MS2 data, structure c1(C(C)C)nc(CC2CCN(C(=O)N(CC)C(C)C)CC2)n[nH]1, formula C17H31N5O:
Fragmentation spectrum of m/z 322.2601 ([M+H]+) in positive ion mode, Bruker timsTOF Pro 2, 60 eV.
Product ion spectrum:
110.071:24[C5H8N3+] 125.095:100 138.103:67[C7H12N3+] 150.103:48[C8H12N3+] 162.103:35[C9H12N3+] 164.118:37[C9H14N3+] 176.118:55[C10H14N3+] 192.150:37[C11H18N3+]
CCS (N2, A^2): 178.5
